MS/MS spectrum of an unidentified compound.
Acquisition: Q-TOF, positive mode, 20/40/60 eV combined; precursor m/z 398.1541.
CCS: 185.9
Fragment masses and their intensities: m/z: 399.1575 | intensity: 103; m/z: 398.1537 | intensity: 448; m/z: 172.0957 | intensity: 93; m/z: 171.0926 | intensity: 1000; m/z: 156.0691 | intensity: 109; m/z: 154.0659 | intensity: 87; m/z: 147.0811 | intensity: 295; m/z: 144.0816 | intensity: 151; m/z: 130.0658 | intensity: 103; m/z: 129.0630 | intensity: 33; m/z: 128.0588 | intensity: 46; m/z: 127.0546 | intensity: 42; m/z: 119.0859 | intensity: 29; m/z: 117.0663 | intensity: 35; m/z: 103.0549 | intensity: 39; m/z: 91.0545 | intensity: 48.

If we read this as [M+H]+, the neutral should be 398.1541 - 1.0073 = 397.1468 Da.
Elemental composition C21H23N3O3S (+2.0 ppm, RDBE 12), picked from 118 formulas within 10 ppm.
Fragment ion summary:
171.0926 C11H11N2+, loss of C10H13NO3S
154.0659 C11H8N+, loss of C10H16N2O3S
147.0811 C10H11O+, loss of C11H13N3O2S
127.0546 C10H7+, loss of C11H17N3O3S
103.0549 C8H7+, loss of C13H17N3O3S
91.0545 C7H7+, loss of C14H17N3O3S; benzyl/tropylium
Here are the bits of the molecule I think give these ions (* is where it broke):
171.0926 *Cc1ccccc1-n1ccc(C)n1
147.0811 *CCc1ccc2c(c1)CCO2
91.0545 *Cc1ccccc1*
Formula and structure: C21H23N3O3S; Cc1ccn(-c2ccccc2CNS(=O)(=O)CCc2ccc3c(c2)CCO3)n1
